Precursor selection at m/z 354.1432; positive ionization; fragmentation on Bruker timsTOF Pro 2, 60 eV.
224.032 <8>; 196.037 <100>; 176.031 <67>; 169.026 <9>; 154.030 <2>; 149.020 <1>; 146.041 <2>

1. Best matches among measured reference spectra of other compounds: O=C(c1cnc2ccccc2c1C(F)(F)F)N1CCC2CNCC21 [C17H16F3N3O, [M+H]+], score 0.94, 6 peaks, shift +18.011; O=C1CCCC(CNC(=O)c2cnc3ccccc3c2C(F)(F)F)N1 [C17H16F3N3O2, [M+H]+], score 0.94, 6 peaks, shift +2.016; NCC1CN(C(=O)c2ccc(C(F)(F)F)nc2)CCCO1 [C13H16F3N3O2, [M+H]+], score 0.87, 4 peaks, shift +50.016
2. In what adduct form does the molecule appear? [M+H]+
3. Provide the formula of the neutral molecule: C17H18F3N3O2
4. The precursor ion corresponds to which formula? C17H19F3N3O2+
5. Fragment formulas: 224.032 C11H5F3NO+; 196.037 C10H5F3N+; 176.031 C10H4F2N+
6. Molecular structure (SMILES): O=C(c1cnc2ccccc2c1C(F)(F)F)N1CCN(CCO)CC1
